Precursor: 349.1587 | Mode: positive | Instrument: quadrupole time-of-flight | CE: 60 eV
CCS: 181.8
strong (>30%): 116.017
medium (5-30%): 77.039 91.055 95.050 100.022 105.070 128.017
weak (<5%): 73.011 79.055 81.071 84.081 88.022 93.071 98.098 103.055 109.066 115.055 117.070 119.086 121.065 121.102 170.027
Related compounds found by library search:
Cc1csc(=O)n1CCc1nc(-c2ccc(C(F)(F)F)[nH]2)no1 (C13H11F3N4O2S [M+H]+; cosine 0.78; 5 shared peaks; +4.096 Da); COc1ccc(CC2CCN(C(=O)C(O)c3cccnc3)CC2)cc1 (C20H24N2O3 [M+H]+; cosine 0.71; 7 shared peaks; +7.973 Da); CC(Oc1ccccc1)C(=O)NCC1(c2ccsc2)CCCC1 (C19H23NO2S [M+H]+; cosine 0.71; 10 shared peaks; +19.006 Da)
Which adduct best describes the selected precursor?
[M+H]+
Formula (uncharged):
C18H24N2O3S
Identify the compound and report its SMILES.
Cc1ccc(C2CCCCCN2C(=O)CCn2c(C)csc2=O)o1
